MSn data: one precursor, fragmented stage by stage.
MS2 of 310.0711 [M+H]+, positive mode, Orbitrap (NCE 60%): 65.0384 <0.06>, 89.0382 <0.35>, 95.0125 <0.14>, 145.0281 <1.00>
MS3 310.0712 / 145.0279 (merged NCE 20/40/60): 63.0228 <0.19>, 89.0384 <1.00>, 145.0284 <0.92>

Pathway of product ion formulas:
C17H12NO5+, minus C8H7NO3 gives C9H5O2+
Formula	C17H11NO5
Smiles	O=C(OCc1cc(-c2ccco2)on1)c1cc2ccccc2o1
